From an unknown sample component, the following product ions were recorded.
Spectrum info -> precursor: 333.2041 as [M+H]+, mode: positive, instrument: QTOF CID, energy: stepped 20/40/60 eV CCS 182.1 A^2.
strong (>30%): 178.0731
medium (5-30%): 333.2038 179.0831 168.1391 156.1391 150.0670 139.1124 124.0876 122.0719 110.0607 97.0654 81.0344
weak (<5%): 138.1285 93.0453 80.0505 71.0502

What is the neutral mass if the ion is [M+H]+? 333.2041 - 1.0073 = 332.1968 Da.
Q: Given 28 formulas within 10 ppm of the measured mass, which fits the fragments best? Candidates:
C16H24N6O2 +2.3 ppm, 100%
C11H25ClN10 +4.8 ppm, 96%
C14H23F3N6 +9.6 ppm, 91%
m/z 81.0344 cannot arise from C11H25ClN10, but from C16H24N6O2 it is readily C5H5O+.
C16H24N6O2 explains the most fragment signal, so it is taken as the formula (+2.3 ppm, 8 rings plus double bonds).
Major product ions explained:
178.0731 C7H8N5O+, loss of C9H17NO
168.1391 C10H18NO+, loss of C6H7N5O
156.1391 C9H18NO+, loss of C7H7N5O
139.1124 C9H15O+, loss of C7H10N6O
110.0607 C6H8NO+, loss of C10H17N5O
97.0654 C6H9O+, loss of C10H16N6O
81.0344 C5H5O+, loss of C11H20N6O
Which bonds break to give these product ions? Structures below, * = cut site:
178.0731 *C(=O)C1=C(C)N(C)c2nnnn2C1
156.1391 *N1CC(C)(C)C1C1CCCO1
139.1124 *CC(C)(C)C(*)C1CCCO1
110.0607 *C(=O)N1CC(C)(C)C1*
Our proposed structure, CC1=C(C(=O)N2CC(C)(C)C2C2CCCO2)Cn2nnnc2N1C, matches the formula C16H24N6O2.
